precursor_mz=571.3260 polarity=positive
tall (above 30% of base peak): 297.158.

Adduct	[2M+Na]+
Neutral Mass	274.1681
Formula	C16H22N2O2
Instrument	Bruker timsTOF Pro 2
Collision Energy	40 eV
Ccs	240.9
